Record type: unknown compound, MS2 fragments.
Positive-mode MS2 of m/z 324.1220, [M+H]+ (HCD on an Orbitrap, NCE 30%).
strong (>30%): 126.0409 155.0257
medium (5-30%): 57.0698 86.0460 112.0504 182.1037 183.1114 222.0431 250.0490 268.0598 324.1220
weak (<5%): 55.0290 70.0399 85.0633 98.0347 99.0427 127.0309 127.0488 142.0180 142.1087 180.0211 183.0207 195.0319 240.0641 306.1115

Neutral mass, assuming [M+H]+: 324.1220 - 1.0073 = 323.1147 Da.
Elemental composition C14H18ClN5O2 (-0.6 ppm, RDBE 8), picked from 27 formulas within 5 ppm.
Observed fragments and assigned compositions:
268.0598 C10H11ClN5O2+, loss of butene (C4H8)
250.0490 C10H9ClN5O+, loss of C4H10O
183.1114 C7H13N5O+, loss of C7H6ClO
155.0257 C8H8ClO+, loss of C6H11N5O
126.0409 C3H4N5O+, loss of C11H15ClO
Bond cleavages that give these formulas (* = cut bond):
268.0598 *n1nnc(NC(=O)COc2ccc(Cl)cc2C)n1
183.1114 *CC(=O)Nc1nnn(CCCC)n1
155.0257 *COc1ccc(Cl)cc1C
Everything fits CCCCn1nnc(NC(=O)COc2ccc(Cl)cc2C)n1, a C14H18ClN5O2 molecule.
